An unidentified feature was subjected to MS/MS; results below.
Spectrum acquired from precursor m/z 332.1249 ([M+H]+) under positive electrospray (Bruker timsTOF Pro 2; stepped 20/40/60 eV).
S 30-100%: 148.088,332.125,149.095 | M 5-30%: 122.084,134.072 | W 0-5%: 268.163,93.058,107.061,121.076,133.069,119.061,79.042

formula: C14H19F2N3O2S
smiles: n1ccc2c(c1)N(S(=O)(=O)CC1CCCC1(F)F)CCN2C
